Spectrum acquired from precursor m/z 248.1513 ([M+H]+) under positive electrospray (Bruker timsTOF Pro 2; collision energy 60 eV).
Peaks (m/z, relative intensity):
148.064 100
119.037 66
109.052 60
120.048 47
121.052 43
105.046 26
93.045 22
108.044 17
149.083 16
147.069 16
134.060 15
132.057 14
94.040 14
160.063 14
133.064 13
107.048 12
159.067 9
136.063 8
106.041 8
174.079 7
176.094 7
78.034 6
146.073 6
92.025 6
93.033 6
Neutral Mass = 247.1433
Fragments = 174.079 C8H8N5+; 160.063 C7H6N5+; 159.067 C8H7N4+; 148.064 C6H6N5+; 147.069 C7H7N4+; 136.063 C5H6N5+; 121.052 C5H5N4+; 119.037 C5H3N4+
Formula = C12H17N5O
Smiles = CCC1CN(c2ncnc3[nH]ncc23)CC(C)O1
